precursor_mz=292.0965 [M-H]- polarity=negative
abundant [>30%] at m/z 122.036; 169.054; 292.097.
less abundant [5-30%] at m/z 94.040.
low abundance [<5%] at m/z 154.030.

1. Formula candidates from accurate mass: C13H16ClN5O (-1.9 ppm), C13H18F3NOS (-8.0 ppm), C11H17F2N3O2S (+9.6 ppm); 35 CHNOPSFCl formulas within 10 ppm
2. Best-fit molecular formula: C13H16ClN5O
3. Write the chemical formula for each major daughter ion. 169.054 C8H10ClN2-; 122.036 C5H4N3O-; 94.040 C4H4N3-
4. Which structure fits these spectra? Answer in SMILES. CN(C)c1ccc(Cl)cc1NC(=O)CCc1nnc[nH]1
5. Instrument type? Bruker timsTOF Pro 2
6. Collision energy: 20 eV
7. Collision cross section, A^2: 187.6
